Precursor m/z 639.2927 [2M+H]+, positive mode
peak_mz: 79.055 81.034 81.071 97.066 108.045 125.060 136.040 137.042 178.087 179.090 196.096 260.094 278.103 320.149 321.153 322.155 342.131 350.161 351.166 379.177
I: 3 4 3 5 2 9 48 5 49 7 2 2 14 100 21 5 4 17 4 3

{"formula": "C17H21NO5", "fragments": "320.149 C17H22NO5+; 278.103 C14H16NO5+; 178.087 C10H12NO2+; 136.040 C7H6NO2+; 125.060 C7H9O2+; 97.066 C6H9O+; 81.034 C5H5O+", "groups": "carboxylic acid, amide, benzene ring", "smiles": "CC(C)Oc1ccc(C(=O)O)cc1NC(=O)C1CC2CCC1O2", "name": "3-{7-oxabicyclo[2.2.1]heptane-2-amido}-4-(propan-2-yloxy)benzoic acid", "instrument": "Bruker timsTOF Pro 2", "collision_energy": "stepped 20/40/60 eV", "ccs": "252.1"}
